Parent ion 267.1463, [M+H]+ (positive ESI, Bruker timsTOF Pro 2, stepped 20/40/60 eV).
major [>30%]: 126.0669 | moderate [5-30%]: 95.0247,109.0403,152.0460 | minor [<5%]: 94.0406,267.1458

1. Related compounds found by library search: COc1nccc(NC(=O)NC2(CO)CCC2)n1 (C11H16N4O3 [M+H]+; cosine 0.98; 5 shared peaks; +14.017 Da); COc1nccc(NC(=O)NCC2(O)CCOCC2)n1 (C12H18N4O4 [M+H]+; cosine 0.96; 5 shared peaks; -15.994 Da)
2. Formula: C12H18N4O3
3. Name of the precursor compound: 3-(2-methoxypyrimidin-4-yl)-1-[(oxan-4-yl)methyl]urea
4. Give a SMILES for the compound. N(C(=O)NCC1CCOCC1)c1ccnc(OC)n1
